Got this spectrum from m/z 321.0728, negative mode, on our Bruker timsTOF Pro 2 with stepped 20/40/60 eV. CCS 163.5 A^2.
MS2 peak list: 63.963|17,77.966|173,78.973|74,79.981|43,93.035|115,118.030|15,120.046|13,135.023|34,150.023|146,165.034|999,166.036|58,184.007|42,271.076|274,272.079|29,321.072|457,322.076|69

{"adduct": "[M-H]-", "formula": "C12H16F2N2O4S", "smiles": "O=S(=O)(NCc1ccccc1OC(F)F)N1CCOCC1"}
